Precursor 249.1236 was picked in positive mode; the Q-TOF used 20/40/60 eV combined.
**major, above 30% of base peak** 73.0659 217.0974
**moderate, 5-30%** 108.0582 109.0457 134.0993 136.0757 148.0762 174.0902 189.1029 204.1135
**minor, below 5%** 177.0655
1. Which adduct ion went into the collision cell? [M+H]+
2. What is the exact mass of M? 248.1161
3. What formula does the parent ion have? C13H17N2O3+
4. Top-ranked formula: C13H16N2O3
5. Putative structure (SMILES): COc1cccc(-c2noc(C(C)(C)OC)n2)c1
